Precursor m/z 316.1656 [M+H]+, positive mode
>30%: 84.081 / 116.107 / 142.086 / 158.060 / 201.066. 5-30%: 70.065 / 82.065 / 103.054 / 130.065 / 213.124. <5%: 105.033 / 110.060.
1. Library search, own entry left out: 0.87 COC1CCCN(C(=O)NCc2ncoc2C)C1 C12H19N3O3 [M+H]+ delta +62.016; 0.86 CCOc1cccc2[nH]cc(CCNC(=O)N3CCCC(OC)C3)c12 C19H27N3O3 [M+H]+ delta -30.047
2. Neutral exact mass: 315.1583
3. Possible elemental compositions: C17H21N3O3 (+0.1 ppm), C9H23ClFN7O2 (-0.8 ppm), C9H25N5O5S (+2.2 ppm), C10H27ClN5O2P (-2.4 ppm), C12H21F4N3O2 (+4.2 ppm); 16 CHNOPSFCl formulas within 5 ppm
4. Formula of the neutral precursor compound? C17H21N3O3
5. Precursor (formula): C17H22N3O3+
6. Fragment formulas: 201.066 C11H9N2O2+; 158.060 C10H8NO+; 142.086 C7H12NO2+; 130.065 C9H8N+; 116.107 C6H14NO+; 84.081 C5H10N+; 82.065 C5H8N+; 70.065 C4H8N+
7. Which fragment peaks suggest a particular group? 84.081 = tetrahydropyridinium (piperidine type)
8. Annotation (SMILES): COC1CCCN(C(=O)NCc2coc(-c3ccccc3)n2)C1
9. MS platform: Orbitrap ID-X
10. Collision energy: NCE 30
